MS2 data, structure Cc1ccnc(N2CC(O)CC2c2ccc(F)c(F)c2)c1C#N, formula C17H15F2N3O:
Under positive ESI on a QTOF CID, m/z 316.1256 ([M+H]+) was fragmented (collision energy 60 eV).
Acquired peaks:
164.0440 999
170.0721 856
117.0459 682
121.0764 519
146.0722 453
143.0611 417
145.0455 352
133.0648 348
147.0794 337
90.0343 320
144.0684 286
Ion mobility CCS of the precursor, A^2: 170.9
